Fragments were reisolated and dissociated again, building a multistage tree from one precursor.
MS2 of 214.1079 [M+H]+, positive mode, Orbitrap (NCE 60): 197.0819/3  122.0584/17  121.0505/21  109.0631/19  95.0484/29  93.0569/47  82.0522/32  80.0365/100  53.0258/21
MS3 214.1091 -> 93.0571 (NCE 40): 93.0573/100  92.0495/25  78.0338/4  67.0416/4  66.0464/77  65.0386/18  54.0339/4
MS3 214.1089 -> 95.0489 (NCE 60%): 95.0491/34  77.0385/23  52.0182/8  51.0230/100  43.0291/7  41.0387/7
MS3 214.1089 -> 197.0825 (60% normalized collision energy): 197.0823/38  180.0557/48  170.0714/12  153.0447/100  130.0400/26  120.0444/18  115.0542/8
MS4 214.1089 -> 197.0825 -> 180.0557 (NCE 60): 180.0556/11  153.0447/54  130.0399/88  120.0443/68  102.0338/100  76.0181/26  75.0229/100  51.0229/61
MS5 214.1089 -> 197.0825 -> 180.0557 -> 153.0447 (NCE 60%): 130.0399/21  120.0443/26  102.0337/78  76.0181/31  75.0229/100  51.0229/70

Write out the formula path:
C11H12N5+ -(H3N)-> C11H9N4+ -(H3N)-> C11H6N3+ -(CHN)-> C10H5N2+
formula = C11H11N5
class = Aminopyridines and derivatives
smiles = c1cc(N=Nc2ccccc2)c(N)nc1N
name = phenazopyridine
